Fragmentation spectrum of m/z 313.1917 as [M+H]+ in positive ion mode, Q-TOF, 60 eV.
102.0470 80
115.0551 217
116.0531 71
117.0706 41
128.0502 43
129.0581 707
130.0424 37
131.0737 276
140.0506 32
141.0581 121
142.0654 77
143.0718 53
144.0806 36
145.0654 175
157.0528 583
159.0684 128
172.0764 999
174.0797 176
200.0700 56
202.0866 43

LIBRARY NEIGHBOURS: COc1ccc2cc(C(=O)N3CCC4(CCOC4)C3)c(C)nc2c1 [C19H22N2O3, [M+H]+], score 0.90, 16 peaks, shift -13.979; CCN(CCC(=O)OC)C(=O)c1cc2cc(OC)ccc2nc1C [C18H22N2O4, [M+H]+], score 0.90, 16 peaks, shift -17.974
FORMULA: C19H24N2O2
PRECURSOR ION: C19H25N2O2+
FRAGMENTS: 174.0797 C10H10N2O+; 172.0764 C11H10NO+; 159.0684 C10H9NO+; 157.0528 C10H7NO+; 142.0654 C10H8N+; 141.0581 C10H7N+; 131.0737 C9H9N+; 129.0581 C9H7N+
GROUPS: amide; methoxy; benzene ring; pyridine
SMILES: COc1ccc2nc(C)c(C(=O)NC3CCC(C)CC3)cc2c1
